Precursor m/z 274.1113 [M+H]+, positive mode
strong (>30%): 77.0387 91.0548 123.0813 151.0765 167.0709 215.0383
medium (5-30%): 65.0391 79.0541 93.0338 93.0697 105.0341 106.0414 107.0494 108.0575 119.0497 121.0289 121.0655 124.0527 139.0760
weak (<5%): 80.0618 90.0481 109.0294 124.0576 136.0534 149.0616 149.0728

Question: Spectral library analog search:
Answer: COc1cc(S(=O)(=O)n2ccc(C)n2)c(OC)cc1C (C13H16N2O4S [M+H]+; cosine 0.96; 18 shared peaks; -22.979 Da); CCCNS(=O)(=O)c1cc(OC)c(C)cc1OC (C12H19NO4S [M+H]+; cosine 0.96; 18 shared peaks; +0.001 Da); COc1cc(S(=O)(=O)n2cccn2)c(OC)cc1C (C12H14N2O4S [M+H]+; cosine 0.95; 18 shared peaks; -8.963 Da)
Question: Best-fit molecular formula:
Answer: C12H19NO4S
Question: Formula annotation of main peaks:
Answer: 151.0765 C9H11O2+, 123.0813 C8H11O+, 91.0548 C7H7+
Question: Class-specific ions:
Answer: 77.0387 = phenyl
Question: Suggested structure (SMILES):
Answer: COc1cc(S(=O)(=O)NC(C)C)c(OC)cc1C
Question: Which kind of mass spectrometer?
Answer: Bruker timsTOF Pro 2
Question: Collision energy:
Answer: 20/40/60 eV combined
Question: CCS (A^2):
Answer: 158.6
